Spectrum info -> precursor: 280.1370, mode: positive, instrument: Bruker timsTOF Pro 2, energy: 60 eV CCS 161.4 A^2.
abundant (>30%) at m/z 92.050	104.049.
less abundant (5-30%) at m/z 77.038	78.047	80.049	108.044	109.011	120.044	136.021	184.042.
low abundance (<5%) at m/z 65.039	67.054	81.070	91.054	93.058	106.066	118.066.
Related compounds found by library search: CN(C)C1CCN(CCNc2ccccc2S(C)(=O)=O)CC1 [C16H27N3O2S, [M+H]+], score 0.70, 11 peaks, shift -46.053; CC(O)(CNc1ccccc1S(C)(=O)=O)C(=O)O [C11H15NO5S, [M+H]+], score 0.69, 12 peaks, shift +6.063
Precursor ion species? [M+H-CH3OH]+
What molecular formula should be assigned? C16H25NO3S
Annotated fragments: 184.042 C8H10NO2S+, 109.011 C6H5S+, 104.049 C7H6N+, 92.050 C6H6N+, 77.038 C6H5+
Which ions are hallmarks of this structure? 77.038 = phenyl
Best-matching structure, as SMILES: COCCC1(CNc2ccccc2S(C)(=O)=O)CCCC1
